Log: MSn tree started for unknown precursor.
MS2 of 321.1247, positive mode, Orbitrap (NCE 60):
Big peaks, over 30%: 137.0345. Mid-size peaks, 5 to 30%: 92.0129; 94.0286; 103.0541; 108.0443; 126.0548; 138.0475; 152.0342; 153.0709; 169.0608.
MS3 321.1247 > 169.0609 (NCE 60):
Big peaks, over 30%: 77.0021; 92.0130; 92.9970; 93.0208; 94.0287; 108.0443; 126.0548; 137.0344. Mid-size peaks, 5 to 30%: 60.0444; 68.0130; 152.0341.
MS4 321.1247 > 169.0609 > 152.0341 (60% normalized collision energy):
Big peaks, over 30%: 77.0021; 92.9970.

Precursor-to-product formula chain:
C16H18FN2O4+ -(C9H9FO)-> C7H9N2O3+ -(H3N)-> C7H6NO3+
adduct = [M+H]+
formula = C16H17FN2O4
smiles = COc1ccc(C(C)NC(=O)c2c[nH]c(=O)cc2OC)cc1F
